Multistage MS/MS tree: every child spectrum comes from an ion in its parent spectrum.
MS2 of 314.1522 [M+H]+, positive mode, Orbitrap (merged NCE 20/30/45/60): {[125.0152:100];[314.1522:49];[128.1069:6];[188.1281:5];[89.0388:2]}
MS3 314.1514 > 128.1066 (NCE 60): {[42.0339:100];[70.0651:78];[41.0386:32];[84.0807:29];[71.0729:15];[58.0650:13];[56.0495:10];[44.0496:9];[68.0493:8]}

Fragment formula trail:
C16H25ClNO3+ -(C9H11ClO2)-> C7H14NO+
formula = C16H24ClNO3
smiles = C(OCc1ccc(Cl)cc1)C(O)CN1CC(C)OC(C)C1
